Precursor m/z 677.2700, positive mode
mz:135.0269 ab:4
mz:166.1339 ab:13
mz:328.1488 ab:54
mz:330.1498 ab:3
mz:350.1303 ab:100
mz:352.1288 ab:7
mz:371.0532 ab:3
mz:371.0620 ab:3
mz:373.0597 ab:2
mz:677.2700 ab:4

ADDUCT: [2M+Na]+
FORMULA: C18H21N3OS
FRAGMENTS: 350.1303 C18H21N3NaOS+, 166.1339 C9H16N3+, 135.0269 C8H7S+
GROUPS: amide, thioether, benzene ring, piperidine, pyrazole
SMILES: Cc1cc(C2CCCN(C(=O)C3CSc4ccccc43)C2)n[nH]1
INSTRUMENT: Bruker timsTOF Pro 2
COLLISION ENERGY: 20/40/60 eV combined
CCS: 243.7
